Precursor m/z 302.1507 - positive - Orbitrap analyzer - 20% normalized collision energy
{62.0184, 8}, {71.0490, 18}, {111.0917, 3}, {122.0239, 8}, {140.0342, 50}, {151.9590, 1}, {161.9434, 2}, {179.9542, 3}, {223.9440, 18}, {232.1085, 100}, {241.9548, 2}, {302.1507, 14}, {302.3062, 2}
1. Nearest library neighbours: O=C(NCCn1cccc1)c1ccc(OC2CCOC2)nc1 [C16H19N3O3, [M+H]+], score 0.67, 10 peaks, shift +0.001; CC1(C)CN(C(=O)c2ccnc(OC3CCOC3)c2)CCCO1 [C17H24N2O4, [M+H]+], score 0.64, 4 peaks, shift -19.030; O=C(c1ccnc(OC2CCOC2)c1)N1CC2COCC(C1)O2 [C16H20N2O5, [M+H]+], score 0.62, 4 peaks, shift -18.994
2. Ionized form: [M+H]+
3. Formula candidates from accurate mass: C13H20FN3O4 (-1.2 ppm), C16H19N3O3 (+2.6 ppm), C13H26ClF2NS (-2.8 ppm), C10H21F2N3O5 (-5.0 ppm); 14 CHNOPSFCl formulas within 5 ppm
4. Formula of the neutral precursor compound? C16H19N3O3
5. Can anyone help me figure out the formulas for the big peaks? 232.1085 C12H14N3O2+; 122.0239 C6H4NO2+; 111.0917 C6H11N2+; 71.0490 C4H7O+
6. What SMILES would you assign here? c1ccnc(OC2CCOC2)c1C(=O)N1CCC(C#N)CC1
